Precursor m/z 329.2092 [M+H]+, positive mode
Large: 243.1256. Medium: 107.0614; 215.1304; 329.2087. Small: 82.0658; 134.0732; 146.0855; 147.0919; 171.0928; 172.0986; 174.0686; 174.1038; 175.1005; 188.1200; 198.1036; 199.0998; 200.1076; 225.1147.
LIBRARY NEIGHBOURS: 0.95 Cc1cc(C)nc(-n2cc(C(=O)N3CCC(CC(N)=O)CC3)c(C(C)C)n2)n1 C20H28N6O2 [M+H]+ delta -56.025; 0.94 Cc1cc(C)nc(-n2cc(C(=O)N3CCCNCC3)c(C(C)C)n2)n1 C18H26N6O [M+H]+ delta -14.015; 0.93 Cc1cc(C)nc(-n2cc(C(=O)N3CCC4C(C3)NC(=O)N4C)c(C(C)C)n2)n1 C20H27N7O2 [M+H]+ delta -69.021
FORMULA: C17H24N6O
PRECURSOR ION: C17H25N6O+
FRAGMENTS: 243.1256 C13H15N4O+; 215.1304 C12H15N4+; 175.1005 C9H11N4+; 107.0614 C6H7N2+
SMILES: Cc1cc(C)nc(-n2cc(C(=O)N3CCNCC3)c(C(C)C)n2)n1
NAME: 4,6-dimethyl-2-[4-(piperazine-1-carbonyl)-3-(propan-2-yl)-1H-pyrazol-1-yl]pyrimidine
INSTRUMENT: Bruker timsTOF Pro 2
COLLISION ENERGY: stepped 20/40/60 eV
CCS: 182.8
